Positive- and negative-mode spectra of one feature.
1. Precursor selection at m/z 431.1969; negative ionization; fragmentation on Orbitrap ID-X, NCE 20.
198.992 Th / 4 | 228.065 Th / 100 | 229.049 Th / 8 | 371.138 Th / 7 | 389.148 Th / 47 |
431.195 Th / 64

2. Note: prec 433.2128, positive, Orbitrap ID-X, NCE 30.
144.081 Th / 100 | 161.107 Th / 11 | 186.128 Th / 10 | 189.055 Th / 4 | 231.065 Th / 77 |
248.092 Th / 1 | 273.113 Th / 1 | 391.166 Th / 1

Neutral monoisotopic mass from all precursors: 432.2042 from 431.1969 as [M-H]-, 432.2055 from 433.2128 as [M+H]+.
1. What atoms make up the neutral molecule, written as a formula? C26H28N2O4
2. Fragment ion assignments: from the [M-H]- precursor, 389.148 C23H21N2O4-; 371.138 C23H19N2O3-; 229.049 C13H9O4-; 228.065 C13H10NO3-
3. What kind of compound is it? Phenylpropanoids and polyketides / Coumarins and derivatives
4. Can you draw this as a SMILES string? CC(C)Oc1cc2oc(=O)cc(C)c2cc1CCC(=O)NCCc1c[nH]c2ccccc12
